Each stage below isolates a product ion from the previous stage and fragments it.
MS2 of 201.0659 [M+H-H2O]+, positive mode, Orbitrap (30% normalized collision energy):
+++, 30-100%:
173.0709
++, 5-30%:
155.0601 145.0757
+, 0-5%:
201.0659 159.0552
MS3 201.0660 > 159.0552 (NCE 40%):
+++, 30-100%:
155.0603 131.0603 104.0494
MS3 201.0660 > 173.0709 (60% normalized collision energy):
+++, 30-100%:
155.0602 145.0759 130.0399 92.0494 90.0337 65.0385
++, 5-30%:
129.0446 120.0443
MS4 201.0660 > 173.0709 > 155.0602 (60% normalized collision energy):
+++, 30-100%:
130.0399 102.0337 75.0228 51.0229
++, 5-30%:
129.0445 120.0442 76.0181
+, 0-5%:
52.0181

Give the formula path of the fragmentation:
C11H9N2O2+ -(C2H2O)-> C9H7N2O+
C11H9N2O2+ -(CO)-> C10H9N2O+ -(H2O)-> C10H7N2+
1. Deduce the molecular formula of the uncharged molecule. C11H10N2O3
2. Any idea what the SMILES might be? O=C(O)CCc1nc2ccccc2[nH]c1=O
